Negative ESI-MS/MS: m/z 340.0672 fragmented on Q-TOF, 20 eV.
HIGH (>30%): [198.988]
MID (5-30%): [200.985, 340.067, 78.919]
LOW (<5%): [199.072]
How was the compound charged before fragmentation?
[M-H]-
Neutral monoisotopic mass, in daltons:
341.0739
Q: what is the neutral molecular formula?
C14H20BrN3O2
Total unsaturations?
6
Structure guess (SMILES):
Cc1ncc(NC(=O)NC2(C)CCCOC2)c(C)c1Br
